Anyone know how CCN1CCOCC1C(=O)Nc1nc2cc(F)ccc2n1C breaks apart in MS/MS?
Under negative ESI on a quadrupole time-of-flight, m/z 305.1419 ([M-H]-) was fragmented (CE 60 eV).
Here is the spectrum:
strong (>30%): 149.0393
medium (5-30%): 164.0608
Collision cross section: 172.8
